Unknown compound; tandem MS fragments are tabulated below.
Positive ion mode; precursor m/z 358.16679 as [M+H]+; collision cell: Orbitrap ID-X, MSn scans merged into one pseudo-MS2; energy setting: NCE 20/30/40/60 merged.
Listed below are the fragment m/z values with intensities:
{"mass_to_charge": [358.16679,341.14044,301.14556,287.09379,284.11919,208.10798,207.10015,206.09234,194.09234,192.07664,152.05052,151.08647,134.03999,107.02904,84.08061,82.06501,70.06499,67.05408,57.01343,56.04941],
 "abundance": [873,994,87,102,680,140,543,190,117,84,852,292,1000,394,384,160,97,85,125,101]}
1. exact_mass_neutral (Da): 357.1601
2. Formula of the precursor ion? C18H21FN5O2+
3. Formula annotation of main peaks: 341.14044 C18H18FN4O2+; 284.11919 C16H15FN3O+; 134.03999 C8H5FN+
4. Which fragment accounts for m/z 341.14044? C18H18FN4O2+
5. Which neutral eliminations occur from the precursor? H3N (ammonia) to 341.14044
6. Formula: C18H20FN5O2
7. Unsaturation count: 11
8. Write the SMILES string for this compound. Cn1c(=O)cc(N2CCCC(N)C2)n(Cc2cc(F)ccc2C#N)c1=O
9. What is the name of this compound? Trelagliptin
